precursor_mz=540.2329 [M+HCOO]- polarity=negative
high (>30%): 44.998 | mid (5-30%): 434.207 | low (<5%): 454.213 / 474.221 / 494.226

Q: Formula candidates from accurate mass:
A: C25H32F3N3O4 (+0.4 ppm), C23H34F5N3OS (+0.9 ppm), C30H38ClNOS (-3.2 ppm), C25H38ClN3O3S (+5.0 ppm); 107 CHNOPSFCl formulas within 5 ppm
Q: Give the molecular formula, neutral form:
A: C25H32F3N3O4
Q: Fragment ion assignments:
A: 494.226 C25H31F3N3O4-, 474.221 C25H30F2N3O4-, 434.207 C25H28N3O4-
Q: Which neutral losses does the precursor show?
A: CH2O2 (formic acid from the adduct) to 494.226
Q: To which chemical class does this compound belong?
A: Organoheterocyclic compounds > Indoles and derivatives > Indolecarboxylic acids and derivatives
Q: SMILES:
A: C1CN(CCCO)c2c1cc(CC(C)NCCOc1ccccc1OCC(F)(F)F)cc2C(N)=O
Q: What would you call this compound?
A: Silodosin
Q: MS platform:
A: Orbitrap ID-X
Q: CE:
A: NCE 20%
